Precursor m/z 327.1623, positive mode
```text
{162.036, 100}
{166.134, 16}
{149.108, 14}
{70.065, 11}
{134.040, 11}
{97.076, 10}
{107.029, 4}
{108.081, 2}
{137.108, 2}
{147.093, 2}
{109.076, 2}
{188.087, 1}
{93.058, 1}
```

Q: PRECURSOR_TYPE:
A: [M+H]+
Q: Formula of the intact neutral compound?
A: C18H19FN4O
Q: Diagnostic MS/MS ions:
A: 70.065 = pyrrolinium (proline/pyrrolidine immonium)
Q: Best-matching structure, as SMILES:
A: c1cc2[nH]c(C(=O)N3CCCC3c3cn(C)nc3C)cc2cc1F
Q: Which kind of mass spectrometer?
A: Bruker timsTOF Pro 2
Q: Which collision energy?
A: 40 eV
Q: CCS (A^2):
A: 185.0
